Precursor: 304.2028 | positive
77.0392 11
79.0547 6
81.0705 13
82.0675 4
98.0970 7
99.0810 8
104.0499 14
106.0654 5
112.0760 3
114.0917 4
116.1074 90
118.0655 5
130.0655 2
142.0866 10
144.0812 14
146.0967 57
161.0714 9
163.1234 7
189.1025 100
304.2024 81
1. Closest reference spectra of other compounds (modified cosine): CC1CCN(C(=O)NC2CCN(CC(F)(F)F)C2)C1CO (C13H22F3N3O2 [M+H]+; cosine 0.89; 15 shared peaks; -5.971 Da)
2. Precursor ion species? [M+H]+
3. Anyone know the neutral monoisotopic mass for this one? 303.1947
4. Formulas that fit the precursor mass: C14H26FN3O3 (-1.0 ppm), C15H30NO3P (-2.7 ppm), C17H25N3O2 (+2.8 ppm), C16H30ClNO2 (-3.2 ppm), C14H29N3O2S (-8.3 ppm); 11 CHNOPSFCl formulas within 10 ppm
5. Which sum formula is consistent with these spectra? C17H25N3O2
6. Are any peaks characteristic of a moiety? 77.0392 = phenyl
7. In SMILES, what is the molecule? CC1CCN(C(=O)NC2CCN(c3ccccc3)C2)C1CO
8. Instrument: Bruker timsTOF Pro 2
9. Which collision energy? 20/40/60 eV combined
10. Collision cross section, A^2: 175.0
